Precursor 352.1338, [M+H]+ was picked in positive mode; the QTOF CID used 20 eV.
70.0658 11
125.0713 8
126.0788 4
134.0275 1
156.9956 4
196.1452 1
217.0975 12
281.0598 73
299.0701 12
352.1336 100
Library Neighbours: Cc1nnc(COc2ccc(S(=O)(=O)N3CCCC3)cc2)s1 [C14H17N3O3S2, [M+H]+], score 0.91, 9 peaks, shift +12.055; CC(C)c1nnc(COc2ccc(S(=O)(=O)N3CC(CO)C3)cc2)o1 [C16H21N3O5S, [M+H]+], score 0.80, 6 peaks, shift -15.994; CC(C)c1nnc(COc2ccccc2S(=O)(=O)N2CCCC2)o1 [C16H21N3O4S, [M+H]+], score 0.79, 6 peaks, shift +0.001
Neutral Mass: 351.1253
Candidate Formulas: C16H21N3O4S (+3.5 ppm), C8H17F4N7O4 (-3.7 ppm), C11H21F4N3O3S (+7.3 ppm), C17H22NO5P (+8.4 ppm); 74 CHNOPSFCl formulas within 10 ppm
Formula: C16H21N3O4S
Fragments: 281.0598 C12H13N2O4S+, 217.0975 C12H13N2O2+, 156.9956 C6H5O3S+, 126.0788 C6H10N2O+, 125.0713 C6H9N2O+, 70.0658 C4H8N+
Diagnostic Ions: 70.0658 = pyrrolinium (proline/pyrrolidine immonium)
Smiles: CC(C)c1nnc(COc2ccc(S(=O)(=O)N3CCCC3)cc2)o1
